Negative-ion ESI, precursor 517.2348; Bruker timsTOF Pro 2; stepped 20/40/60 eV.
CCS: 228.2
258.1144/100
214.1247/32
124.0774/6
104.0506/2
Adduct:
[2M-H]-
Proposed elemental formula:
C15H17NO3
Annotated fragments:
258.1144 C15H16NO3-, 214.1247 C14H16NO-, 124.0774 C7H10NO-
Tentative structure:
O=C(O)c1cccc(CNC(=O)C2CC2C2CC2)c1
